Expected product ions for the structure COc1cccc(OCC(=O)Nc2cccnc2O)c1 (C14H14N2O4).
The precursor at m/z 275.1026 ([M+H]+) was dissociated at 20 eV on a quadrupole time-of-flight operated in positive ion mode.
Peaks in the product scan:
mz,intensity,formula
109.065,4,C7H9O+
111.056,27,C5H7N2O+
123.056,100,C6H7N2O+
137.060,40,C8H9O2+
151.051,13,C7H7N2O2+
165.055,3,C9H9O3+
257.093,16,C14H13N2O3+
275.102,7,C14H15N2O4+
